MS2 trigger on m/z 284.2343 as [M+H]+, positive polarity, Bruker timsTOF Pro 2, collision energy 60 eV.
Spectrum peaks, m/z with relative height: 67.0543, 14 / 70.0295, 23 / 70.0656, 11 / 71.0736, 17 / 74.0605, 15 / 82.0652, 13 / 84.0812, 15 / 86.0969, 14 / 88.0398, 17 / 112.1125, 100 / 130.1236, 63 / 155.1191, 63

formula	C15H29N3O2
smiles	CCC1(C)CN(C(=O)NC2CCC(N(C)C)C2)CCO1
